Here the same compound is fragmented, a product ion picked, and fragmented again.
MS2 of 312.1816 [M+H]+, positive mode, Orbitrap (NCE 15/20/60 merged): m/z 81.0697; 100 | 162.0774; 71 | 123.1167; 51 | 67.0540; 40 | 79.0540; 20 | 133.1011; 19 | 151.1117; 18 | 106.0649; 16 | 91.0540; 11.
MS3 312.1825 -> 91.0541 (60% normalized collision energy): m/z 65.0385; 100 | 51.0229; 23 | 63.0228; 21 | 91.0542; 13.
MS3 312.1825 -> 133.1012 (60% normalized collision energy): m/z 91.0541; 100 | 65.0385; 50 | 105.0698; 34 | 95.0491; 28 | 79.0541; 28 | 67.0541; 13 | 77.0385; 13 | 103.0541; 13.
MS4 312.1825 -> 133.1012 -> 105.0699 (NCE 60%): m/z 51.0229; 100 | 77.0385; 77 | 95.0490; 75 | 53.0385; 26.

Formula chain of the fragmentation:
C17H22N5O+ -(C10H15N5O)-> C7H7+
C17H22N5O+ -(C7H9N5O)-> C10H13+ -(C2H4)-> C8H9+
1. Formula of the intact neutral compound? C17H21N5O
2. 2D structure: O=C(Nc1ccccc1-c1nn[nH]n1)C1CCC(C2CC2)CC1
